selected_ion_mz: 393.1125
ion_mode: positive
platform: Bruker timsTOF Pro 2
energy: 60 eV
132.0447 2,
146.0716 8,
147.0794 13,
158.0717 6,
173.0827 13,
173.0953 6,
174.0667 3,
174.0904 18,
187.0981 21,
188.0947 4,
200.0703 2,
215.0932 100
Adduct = [M+H]+
Formula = C21H17ClN4O2
Smiles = Cn1cnnc1-c1cccc(NC(=O)COc2ccc(Cl)c3ccccc23)c1
